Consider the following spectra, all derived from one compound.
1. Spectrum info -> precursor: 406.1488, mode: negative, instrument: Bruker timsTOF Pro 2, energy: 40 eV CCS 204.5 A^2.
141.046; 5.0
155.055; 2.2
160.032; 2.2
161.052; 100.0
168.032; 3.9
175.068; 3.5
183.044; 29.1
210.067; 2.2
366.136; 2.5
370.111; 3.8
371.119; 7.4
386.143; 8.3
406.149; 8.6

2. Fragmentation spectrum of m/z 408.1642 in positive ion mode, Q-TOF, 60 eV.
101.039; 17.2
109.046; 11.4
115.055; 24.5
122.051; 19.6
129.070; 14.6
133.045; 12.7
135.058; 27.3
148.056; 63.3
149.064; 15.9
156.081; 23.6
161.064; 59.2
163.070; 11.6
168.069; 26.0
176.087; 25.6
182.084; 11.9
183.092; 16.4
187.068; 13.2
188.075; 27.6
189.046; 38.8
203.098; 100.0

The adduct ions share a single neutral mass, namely 407.1561 from 406.1488 as [M-H]-; 407.1569 from 408.1642 as [M+H]+.
Formula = C22H19F2N5O
Fragments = from the [M+H]+ precursor, 203.098 C12H12FN2+; 189.046 C10H6FN2O+; 183.092 C12H11N2+; 148.056 C9H7FN+
Smiles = Cc1cnn(-c2ccc(C(C)NC(=O)c3c[nH]nc3-c3ccccc3F)cc2F)c1
